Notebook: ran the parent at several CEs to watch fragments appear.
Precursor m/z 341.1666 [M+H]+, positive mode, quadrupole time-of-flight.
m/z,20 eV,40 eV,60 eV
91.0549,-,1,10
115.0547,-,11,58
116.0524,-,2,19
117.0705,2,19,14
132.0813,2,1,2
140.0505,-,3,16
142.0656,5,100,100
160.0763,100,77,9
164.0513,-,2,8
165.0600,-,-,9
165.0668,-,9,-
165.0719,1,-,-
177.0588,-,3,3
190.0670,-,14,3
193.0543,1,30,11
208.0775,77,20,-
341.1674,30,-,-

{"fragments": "208.0775 C11H11FNO2+; 193.0543 C10H8FNO2+; 190.0670 C11H9FNO+; 142.0656 C10H8N+; 115.0547 C9H7+", "formula": "C20H21FN2O2", "smiles": "c1ccc2c(c1)CN(C(=O)N1CCc3cc(OC)c(F)cc3C1)CC2"}
